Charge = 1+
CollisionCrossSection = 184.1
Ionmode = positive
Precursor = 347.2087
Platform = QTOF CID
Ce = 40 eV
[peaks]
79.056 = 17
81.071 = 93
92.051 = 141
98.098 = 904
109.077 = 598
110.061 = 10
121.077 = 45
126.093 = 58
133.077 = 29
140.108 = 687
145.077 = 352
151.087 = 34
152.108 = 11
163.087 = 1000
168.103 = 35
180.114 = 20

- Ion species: [M+H]+
- Exact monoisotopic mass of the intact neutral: 346.2005
- State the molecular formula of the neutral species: C18H26N4O3
- What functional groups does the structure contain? amide; pyridine
- SMILES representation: C(NC(C)=O)(C(=O)NCCC(=O)Nc1cccc(C)n1)C1CCCC1
